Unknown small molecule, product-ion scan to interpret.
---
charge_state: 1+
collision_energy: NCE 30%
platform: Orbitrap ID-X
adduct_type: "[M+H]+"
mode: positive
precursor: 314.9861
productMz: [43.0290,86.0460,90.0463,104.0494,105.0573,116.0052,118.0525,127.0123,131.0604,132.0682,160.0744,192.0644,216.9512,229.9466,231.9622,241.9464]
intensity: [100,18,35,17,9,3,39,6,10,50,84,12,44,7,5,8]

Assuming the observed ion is [M+H]+, M is 314.9861 - 1.0073 = 313.9788 Da.
Allowing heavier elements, C8H7IN6 fits at +3.6 ppm (RDBE 8).
Assigned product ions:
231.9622 C7H7IN+, loss of CHN5
229.9466 C7H5IN+, loss of CH3N5
105.0573 C7H7N+, loss of CHIN5
104.0494 C7H6N+, loss of CH2IN5
86.0460 CH4N5+, loss of C7H4IN
Which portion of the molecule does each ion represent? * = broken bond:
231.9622 *N=Cc1cccc(I)c1
229.9466 *N=Cc1cccc(I)c1
105.0573 *N=Cc1cccc(*)c1
104.0494 *N=Cc1cccc(*)c1
The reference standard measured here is N-(5-amino-1H-tetraazol-1-yl)-N-(3-iodobenzylidene)amine, C8H7IN6, Nc1nnnn1N=Cc1cccc(I)c1.
